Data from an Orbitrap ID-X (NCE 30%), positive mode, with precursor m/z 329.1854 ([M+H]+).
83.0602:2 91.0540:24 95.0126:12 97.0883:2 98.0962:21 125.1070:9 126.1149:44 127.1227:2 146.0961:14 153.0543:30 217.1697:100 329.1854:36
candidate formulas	C13H25N6O2P (+1.4 ppm), C19H24N2O3 (-1.7 ppm), C10H26FN6O3P (-2.1 ppm), C12H21FN8O2 (+3.0 ppm), C13H29ClN2O5 (+4.9 ppm); 19 CHNOPSFCl formulas within 5 ppm
formula	C19H24N2O3
precursor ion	C19H25N2O3+
diagnostic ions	91.0540 = benzyl/tropylium
smiles	CC(CN1CCN(Cc2ccccc2)CC1)OC(=O)c1ccco1
